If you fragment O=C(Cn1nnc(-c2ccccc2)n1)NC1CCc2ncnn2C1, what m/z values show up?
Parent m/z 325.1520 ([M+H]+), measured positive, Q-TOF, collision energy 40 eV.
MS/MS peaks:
tall (over 30%): 122.0716 [C6H8N3+] / 165.0771 [C7H9N4O+]
medium (5 to 30%): 96.0554 [C4H6N3+] / 104.0491 / 120.0554 [C6H6N3+] / 131.0602 / 149.0820 [C7H9N4+]
short (up to 5%): 77.0380 [C6H5+] / 78.0335 [C5H4N+] / 83.0475 [C5H7O+] / 95.0603 [C5H7N2+] / 133.0758 / 137.0817 [C6H9N4+] / 138.0896
Ion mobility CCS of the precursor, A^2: 168.5
